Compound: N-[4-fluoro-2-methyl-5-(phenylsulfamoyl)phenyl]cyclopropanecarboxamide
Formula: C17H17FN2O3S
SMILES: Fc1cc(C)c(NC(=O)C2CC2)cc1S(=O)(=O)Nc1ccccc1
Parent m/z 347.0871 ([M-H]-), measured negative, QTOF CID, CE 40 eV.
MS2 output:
91.043 4
92.051 5
123.049 5
150.037 27 C8H5FNO-
173.065 4
190.067 5 C11H9FNO-
191.075 100
194.085 3
261.104 4
279.115 7
347.087 4 C17H16FN2O3S-
CCS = 176.6
